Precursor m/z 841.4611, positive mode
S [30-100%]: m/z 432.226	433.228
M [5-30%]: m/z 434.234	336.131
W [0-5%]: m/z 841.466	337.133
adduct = [2M+Na]+
formula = C24H31N3O3
rdbe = 11
instrument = Bruker timsTOF Pro 2
collision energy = 20/40/60 eV combined
ccs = 274.6
